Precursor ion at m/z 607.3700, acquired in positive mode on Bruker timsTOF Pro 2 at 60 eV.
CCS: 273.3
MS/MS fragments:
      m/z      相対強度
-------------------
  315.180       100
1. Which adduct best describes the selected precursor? [2M+Na]+
2. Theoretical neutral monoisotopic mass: 292.1899
3. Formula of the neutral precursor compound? C15H24N4O2
